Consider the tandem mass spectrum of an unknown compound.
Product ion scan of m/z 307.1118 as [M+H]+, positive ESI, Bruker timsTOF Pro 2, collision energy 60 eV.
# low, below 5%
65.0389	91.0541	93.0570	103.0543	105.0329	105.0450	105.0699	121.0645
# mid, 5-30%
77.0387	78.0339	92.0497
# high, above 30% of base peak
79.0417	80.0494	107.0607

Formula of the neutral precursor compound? C15H18N2O3S. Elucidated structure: O=S(=O)(NCc1cccnc1)c1cc(CC)ccc1OC.
